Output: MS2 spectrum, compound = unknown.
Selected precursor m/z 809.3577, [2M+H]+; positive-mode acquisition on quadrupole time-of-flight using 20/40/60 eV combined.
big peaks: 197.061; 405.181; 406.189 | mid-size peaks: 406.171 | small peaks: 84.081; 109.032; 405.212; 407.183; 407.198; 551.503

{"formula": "C24H24N2O4", "smiles": "Cc1occc1C(=O)NC1CCN(C(=O)c2ccc(Oc3ccccc3)cc2)CC1", "name": "2-methyl-N-[1-(4-phenoxybenzoyl)piperidin-4-yl]furan-3-carboxamide"}
